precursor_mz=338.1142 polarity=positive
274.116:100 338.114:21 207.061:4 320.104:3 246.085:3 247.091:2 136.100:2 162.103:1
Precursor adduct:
[M+H]+
Uncharged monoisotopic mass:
337.1060
Best-fit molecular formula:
C16H17F2N3OS
For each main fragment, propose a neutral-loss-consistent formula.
274.116 C15H14F2N3+
What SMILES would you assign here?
CS(=O)C1(CNc2ccc(-c3c(F)cccc3F)nn2)CCC1
MS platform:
Bruker timsTOF Pro 2
CE:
20 eV
CCS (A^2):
177.5
